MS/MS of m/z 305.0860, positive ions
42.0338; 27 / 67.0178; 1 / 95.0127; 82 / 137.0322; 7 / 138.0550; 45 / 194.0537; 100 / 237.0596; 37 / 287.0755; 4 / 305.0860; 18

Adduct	[M+H]+
Formula	C11H11F3N4O3
Fragments	194.0537 C6H7F3N3O+; 138.0550 C7H8NO2+; 95.0127 C5H3O2+
Smiles	Cn1c(C(F)(F)F)nn(CCNC(=O)c2ccco2)c1=O
Instrument	Orbitrap ID-X, MSn scans merged into one pseudo-MS2
Collision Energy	NCE 20/30/40/60 merged
